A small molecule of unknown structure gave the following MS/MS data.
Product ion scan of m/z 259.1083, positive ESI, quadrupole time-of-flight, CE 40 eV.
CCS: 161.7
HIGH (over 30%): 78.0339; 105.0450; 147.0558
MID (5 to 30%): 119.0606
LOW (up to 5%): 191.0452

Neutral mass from [M+H]+: 259.1083 - 1.0073 = 258.1010 Da.
Filtering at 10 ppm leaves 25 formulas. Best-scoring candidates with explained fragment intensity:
C7H14N8OS -0.4 ppm, 100%
C14H14N2O3 +2.3 ppm, 100%
C8H15N6O2P +6.3 ppm, 100%
C7H11FN8O2 +8.2 ppm, 100%
Fragment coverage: C14H14N2O3 equals C7H14N8OS. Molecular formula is C14H14N2O3 (+2.3 ppm, RDBE 9).
Interpreting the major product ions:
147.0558 C8H7N2O+, loss of C6H8O2
119.0606 C7H7N2+, loss of C7H8O3
Fragment-to-structure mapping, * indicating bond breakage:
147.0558 *c1cnc2ccccn2c1=O
It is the C14H14N2O3 compound drawn as C=C(C)CCOC(=O)c1cnc2ccccn2c1=O.
